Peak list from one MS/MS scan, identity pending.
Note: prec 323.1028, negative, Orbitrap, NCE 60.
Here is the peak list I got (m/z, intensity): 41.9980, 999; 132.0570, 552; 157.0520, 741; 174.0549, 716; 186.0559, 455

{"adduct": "[M-H]-", "formula": "C18H16N2O4", "name": "N-[3-(FURAN-2-YL)-1,2-OXAZOL-5-YL]-1-(4-METHOXYPHENYL)CYCLOPROPANE-1-CARBOXAMIDE", "smiles": "COc1ccc(C2(C(=O)Nc3cc(-c4ccco4)no3)CC2)cc1"}
